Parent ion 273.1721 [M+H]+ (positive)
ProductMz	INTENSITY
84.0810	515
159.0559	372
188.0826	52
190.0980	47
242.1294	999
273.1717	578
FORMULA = C15H20N4O
FRAGMENTS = 242.1294 C14H16N3O+; 190.0980 C10H12N3O+; 188.0826 C10H10N3O+; 159.0559 C9H7N2O+; 84.0810 C5H10N+
DIAGNOSTIC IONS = 84.0810 = tetrahydropyridinium (piperidine type)
SMILES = CNC1CCCN(C(=O)c2n[nH]c3ccc(C)cc23)C1
INSTRUMENT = Bruker timsTOF Pro 2
COLLISION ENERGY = 20 eV
CCS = 168.1
